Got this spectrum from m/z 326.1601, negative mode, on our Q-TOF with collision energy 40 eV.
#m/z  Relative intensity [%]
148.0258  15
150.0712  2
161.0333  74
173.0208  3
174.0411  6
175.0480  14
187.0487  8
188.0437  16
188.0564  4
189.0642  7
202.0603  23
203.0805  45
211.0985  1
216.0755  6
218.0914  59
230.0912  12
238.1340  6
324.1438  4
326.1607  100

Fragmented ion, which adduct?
[M-H]-
Mass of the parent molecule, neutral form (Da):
327.1671
What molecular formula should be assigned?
C15H20F3N5
Note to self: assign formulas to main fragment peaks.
218.0914 C9H11F3N3-; 203.0805 C9H10F3N2-; 161.0333 C6H4F3N2-
Functional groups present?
tertiary amine; piperidine; pyrazole; trifluoromethyl
Give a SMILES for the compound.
Cn1cc(CCN2CCCC(c3cc(C(F)(F)F)[nH]n3)C2)cn1
